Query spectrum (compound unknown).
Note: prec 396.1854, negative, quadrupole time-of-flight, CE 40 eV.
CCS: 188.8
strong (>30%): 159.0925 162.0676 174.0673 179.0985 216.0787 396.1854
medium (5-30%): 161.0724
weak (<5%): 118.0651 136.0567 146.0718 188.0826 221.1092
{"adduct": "[M-H]-", "formula": "C21H24FN5O2", "smiles": "Cc1nc2cc(O)nn2c(C)c1CCC(=O)N1CCN(c2ccccc2F)CC1", "name": "1-[4-(2-fluorophenyl)piperazin-1-yl]-3-{2-hydroxy-5,7-dimethylpyrazolo[1,5-a]pyrimidin-6-yl}propan-1-one"}
